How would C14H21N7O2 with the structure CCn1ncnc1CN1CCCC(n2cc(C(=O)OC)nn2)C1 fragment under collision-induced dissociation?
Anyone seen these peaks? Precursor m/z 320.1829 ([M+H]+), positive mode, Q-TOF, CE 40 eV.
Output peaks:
strong (>30%): 96.081 [C6H10N+] 193.146 [C10H17N4+]
medium (5-30%): 110.072 [C5H8N3+] 165.114 [C8H13N4+]
weak (<5%): 82.041 [C3H4N3+] 94.066 [C6H8N+] 195.113
